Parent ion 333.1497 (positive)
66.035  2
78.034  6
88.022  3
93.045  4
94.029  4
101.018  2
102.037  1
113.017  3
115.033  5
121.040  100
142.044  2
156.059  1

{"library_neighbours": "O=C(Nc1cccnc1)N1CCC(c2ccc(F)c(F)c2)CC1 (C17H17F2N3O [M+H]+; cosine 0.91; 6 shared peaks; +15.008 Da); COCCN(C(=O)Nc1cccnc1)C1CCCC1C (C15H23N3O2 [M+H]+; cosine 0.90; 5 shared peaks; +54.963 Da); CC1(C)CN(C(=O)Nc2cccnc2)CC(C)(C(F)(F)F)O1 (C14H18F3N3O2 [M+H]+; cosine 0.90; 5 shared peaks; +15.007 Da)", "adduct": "[M+H]+", "formula": "C15H20N6OS", "smiles": "CCc1nsc(N2CCCN(C(=O)Nc3cccnc3)CC2)n1", "name": "4-(3-ethyl-1,2,4-thiadiazol-5-yl)-N-(pyridin-3-yl)-1,4-diazepane-1-carboxamide", "instrument": "Bruker timsTOF Pro 2", "collision_energy": "60 eV", "ccs": "173.9"}
